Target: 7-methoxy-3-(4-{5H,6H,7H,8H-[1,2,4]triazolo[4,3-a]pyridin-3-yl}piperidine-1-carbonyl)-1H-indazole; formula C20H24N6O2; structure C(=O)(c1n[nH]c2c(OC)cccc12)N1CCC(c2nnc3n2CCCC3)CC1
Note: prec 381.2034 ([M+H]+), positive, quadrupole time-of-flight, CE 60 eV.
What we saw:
Intense (above 30% of base peak) at m/z 124.0874 [C6H10N3+], 160.0270, 175.0507 [C9H7N2O2+], 207.1608 [C11H19N4+].
Moderate (5-30%) at m/z 82.0659 [C5H8N+], 92.0500 [C6H6N+], 104.0278, 117.0451 [C7H5N2+], 119.0594 [C7H7N2+], 120.0449, 148.0872 [C8H10N3+], 150.1031 [C8H12N3+], 190.1344 [C11H16N3+], 205.1454 [C11H17N4+].
Faint (below 5%) at m/z 90.0343 [C6H4N+], 162.1031 [C9H12N3+].
